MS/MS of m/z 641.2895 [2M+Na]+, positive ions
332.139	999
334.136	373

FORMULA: C17H24ClNO2
INSTRUMENT: Bruker timsTOF Pro 2
COLLISION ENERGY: 20 eV
CCS: 252.2
